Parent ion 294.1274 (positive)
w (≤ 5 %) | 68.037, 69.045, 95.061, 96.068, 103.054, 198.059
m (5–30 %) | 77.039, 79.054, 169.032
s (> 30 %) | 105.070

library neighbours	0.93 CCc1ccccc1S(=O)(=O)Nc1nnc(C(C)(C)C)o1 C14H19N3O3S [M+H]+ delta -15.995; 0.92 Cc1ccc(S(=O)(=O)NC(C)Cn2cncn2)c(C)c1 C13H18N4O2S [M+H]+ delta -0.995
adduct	[M+H]+
neutral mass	293.1198
formula	C14H19N3O2S
fragments	169.032 C8H9O2S+, 105.070 C8H9+, 103.054 C8H7+, 77.039 C6H5+, 69.045 C3H5N2+
smiles	Cc1ccc(C)c(S(=O)(=O)NCCCn2ccnc2)c1
instrument	Bruker timsTOF Pro 2
collision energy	40 eV
ccs	167.9
